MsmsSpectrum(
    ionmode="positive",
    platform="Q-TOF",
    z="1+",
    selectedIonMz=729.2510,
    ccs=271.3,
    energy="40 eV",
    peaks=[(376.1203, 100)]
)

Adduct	[2M+Na]+
Formula	C18H19N5OS
Rdbe	12
